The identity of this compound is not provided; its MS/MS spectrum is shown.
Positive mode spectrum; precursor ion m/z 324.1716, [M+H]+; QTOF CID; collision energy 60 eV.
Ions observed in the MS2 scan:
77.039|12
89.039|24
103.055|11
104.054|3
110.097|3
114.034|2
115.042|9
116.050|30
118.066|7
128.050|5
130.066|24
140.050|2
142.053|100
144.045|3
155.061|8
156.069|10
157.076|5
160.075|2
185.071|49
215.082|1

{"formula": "C19H21N3O2", "smiles": "Cc1cc(=O)c(C(=O)N2CC3CCCC3C2)nn1-c1ccccc1"}
